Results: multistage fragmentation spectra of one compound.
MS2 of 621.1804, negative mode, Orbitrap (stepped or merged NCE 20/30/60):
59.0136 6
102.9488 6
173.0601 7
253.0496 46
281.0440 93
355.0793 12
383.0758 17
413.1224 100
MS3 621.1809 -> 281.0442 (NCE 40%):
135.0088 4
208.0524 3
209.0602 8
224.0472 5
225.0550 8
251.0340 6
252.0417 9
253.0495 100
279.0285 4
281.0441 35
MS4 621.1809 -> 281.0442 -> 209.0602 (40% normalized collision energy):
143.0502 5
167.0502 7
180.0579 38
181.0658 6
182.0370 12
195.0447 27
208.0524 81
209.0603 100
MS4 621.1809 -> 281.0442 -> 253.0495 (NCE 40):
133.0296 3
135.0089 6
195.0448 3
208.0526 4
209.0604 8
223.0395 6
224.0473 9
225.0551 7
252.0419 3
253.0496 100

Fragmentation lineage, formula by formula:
C29H33O15- -(C13H24O10)-> C16H9O5- -(C2O3)-> C14H9O2-
C29H33O15- -(C13H24O10)-> C16H9O5- -(CO)-> C15H9O4-
adduct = [M+HCOO]-
formula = C28H32O13
class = Lignan glycosides
smiles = COc1cc(C2c3cc4c(c(OC5OC(CO)C(O)C(O)C5O)c3CC3COC(=O)C32)OCO4)cc(OC)c1OC
name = (-)-beta-Peltatin-5-o-beta-D-glucopyranoside
main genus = Podophyllum
